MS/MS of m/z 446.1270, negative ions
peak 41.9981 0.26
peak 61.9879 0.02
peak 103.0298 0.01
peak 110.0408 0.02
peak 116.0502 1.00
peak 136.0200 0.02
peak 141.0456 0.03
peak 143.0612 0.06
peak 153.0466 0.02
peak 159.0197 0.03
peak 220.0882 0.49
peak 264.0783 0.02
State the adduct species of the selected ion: [M+HCOO]-. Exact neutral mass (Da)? 401.1288. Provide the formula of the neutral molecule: C22H16FN5O2. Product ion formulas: 220.0882 C14H10N3-; 143.0612 C9H7N2-; 41.9981 CNO-. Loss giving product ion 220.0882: C9H7FN2O4. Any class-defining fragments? 41.9981 = cyanate. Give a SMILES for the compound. n1c(-c2ccncc2)c(C(=O)Nc2ccc(F)c(C(N)=O)c2)cn1-c1ccccc1. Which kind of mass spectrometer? Orbitrap ID-X. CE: NCE 60%.
